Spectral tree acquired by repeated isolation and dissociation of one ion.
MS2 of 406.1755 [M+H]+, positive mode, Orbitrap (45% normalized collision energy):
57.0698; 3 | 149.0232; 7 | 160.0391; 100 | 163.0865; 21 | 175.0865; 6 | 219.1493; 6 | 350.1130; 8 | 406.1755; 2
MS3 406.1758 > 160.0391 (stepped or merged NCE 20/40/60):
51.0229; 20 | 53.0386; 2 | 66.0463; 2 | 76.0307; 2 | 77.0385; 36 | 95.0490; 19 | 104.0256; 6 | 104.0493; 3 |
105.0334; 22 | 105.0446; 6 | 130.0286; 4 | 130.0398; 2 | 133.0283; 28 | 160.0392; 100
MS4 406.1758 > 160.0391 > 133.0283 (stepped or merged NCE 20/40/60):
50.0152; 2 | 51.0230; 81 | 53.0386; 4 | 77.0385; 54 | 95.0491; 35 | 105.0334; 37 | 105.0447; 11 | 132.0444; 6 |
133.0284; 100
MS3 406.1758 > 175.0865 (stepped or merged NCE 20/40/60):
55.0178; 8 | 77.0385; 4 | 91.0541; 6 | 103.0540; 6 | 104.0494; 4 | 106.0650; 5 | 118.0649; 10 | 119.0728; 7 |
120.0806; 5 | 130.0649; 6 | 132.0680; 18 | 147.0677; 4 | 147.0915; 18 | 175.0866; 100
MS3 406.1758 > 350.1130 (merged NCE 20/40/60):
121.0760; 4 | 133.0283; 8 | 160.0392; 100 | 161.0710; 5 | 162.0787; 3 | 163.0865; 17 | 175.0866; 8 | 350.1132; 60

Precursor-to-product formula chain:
C23H24N3O4+ -(C14H18N2O2)-> C9H6NO2+ -(CHN)-> C8H5O2+
C23H24N3O4+ -(C13H13NO3)-> C10H11N2O+
C23H24N3O4+ -(C4H8)-> C19H16N3O4+
Formula: C23H23N3O4
Smiles: c12ccccc1C(=O)N(CC(=O)Nc1ccc3c(c1)CCC(=O)N3CC(C)C)C2=O
